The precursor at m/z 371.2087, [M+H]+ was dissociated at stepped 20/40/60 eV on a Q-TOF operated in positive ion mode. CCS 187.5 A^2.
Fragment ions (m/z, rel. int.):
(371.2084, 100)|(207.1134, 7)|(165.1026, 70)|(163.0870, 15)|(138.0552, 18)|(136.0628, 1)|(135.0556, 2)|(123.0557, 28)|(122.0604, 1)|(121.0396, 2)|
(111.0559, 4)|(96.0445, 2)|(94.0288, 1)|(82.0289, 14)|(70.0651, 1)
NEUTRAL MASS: 370.2005
PRECURSOR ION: C20H27N4O3+
FRAGMENTS: 207.1134 C11H15N2O2+, 165.1026 C9H13N2O+, 163.0870 C9H11N2O+, 138.0552 C7H8NO2+, 123.0557 C6H7N2O+, 111.0559 C5H7N2O+, 82.0289 C4H4NO+
FORMULA: C20H26N4O3
RDBE: 10
GROUPS: amide; pyridine; pyrrolidine
SMILES: CCc1onc(C)c1C(=O)N1CCC(Oc2cccnc2N2CCCC2)C1
